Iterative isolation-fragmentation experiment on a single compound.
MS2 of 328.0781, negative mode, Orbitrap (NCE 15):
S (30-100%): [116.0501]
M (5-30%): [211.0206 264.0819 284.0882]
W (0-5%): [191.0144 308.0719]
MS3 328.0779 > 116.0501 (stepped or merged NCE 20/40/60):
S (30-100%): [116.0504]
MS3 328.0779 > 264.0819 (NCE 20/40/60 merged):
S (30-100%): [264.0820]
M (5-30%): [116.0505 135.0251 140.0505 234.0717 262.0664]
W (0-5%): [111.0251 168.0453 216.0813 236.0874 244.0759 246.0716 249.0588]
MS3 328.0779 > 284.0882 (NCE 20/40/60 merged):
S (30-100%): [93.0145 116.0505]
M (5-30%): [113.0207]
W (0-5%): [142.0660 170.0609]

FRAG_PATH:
C18H12F2NO3- -(C10H6F2O3)-> C8H6N-
C18H12F2NO3- -(CHFO2)-> C17H11FNO-
C18H12F2NO3- -(CO2)-> C17H12F2NO-
{"adduct": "[M-H]-", "formula": "C18H13F2NO3", "name": "Mitochonic acid 5", "smiles": "O=C(CC(C(=O)O)c1c[nH]c2ccccc12)c1ccc(F)cc1F"}
